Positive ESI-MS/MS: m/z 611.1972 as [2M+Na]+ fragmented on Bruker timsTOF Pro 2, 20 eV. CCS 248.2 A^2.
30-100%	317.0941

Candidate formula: C14H18N2O3S
Annotated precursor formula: C28H36N4NaO6S2+
IHD? 7
